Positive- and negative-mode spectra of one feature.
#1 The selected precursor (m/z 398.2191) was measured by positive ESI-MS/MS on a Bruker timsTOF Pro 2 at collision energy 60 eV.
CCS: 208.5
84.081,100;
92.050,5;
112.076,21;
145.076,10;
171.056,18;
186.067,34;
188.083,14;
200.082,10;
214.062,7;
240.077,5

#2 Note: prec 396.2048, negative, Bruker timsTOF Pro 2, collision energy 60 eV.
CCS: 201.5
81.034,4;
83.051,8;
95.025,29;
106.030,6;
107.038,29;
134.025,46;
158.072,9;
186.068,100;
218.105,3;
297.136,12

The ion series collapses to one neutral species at 397.2118 from 398.2191 as [M+H]+, 397.2121 from 396.2048 as [M-H]-.
Q: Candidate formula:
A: C21H27N5O3
Q: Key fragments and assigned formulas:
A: from the [M+H]+ precursor, 188.083 C10H10N3O+; 186.067 C10H8N3O+; 171.056 C10H7N2O+; 112.076 C6H10NO+; 84.081 C5H10N+
Q: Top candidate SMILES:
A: CC(C)CNC(=O)N1CCCC(C(=O)Nc2ccc(Oc3ncccn3)cc2)C1
